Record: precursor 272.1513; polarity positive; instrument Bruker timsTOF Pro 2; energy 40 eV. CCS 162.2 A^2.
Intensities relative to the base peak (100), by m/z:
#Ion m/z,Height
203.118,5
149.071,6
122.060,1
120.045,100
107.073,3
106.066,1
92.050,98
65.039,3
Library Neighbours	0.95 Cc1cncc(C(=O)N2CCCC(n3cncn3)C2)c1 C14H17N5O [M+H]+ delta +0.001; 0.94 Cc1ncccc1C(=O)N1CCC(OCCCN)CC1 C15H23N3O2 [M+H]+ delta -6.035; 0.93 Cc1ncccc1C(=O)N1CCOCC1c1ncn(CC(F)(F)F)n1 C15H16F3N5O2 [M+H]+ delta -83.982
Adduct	[M+H]+
Formula	C14H17N5O
Fragments	149.071 C8H9N2O+; 120.045 C7H6NO+; 92.050 C6H6N+
Smiles	c1ncc(C)cc1C(=O)N1CCCC(n2ccnn2)C1
